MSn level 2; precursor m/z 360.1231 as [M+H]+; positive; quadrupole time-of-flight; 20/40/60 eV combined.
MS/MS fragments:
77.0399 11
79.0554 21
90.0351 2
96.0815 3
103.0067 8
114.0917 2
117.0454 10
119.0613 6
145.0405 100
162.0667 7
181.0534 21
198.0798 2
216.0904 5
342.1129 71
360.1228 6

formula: C17H18ClN5O2
smiles: O=C(NC1CC(Cn2cc(Cl)cn2)CC1O)c1c[nH]c2ncccc12
